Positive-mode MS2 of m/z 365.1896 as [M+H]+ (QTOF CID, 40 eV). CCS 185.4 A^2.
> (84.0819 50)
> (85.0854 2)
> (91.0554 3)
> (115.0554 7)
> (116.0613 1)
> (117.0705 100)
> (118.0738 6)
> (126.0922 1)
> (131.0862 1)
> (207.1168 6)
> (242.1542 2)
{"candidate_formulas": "C19H25F5O (-0.6 ppm), C19H28N2O3S (+0.7 ppm), C21H26F2O3 (-7.4 ppm), C15H24N8OS (+8.1 ppm); 59 CHNOPSFCl formulas within 10 ppm", "formula": "C19H28N2O3S", "fragments": "117.0705 C9H9+, 115.0554 C9H7+, 84.0819 C5H10N+", "groups": "amide, sulfonamide, benzene ring, piperidine", "smiles": "CCN(C1CCN(C(=O)CC2CCc3ccccc32)CC1)S(C)(=O)=O"}
